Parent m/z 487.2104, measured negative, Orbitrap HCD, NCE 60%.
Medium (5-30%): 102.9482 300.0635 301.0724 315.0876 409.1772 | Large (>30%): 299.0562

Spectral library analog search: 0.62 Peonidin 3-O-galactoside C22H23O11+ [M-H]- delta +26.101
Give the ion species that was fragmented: [M+HCOO]-
Formulas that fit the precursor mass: C23H35ClO6 (0.0 ppm), C17H28ClFN10O (+0.4 ppm), C25H26N6O2 (+1.1 ppm), C21H35Cl2F3N2 (-1.7 ppm), C14H29ClF2N10O2 (-2.2 ppm); 70 CHNOPSFCl formulas within 5 ppm
Neutral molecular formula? C25H26N6O2
Product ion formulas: 409.1772 C24H21N6O-, 315.0876 C18H11N4O2-, 301.0724 C17H9N4O2-, 299.0562 C17H7N4O2-
Q: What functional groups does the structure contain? methoxy, tertiary amine, aniline nitrogen, urea, benzene ring, pyrrolidine, pyrimidine
Common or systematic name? Theliatinib
Tentative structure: C#Cc1cccc(Nc2ncnc3cc(OC)c(NC(=O)N4CC5CCN(C)C5C4)cc23)c1
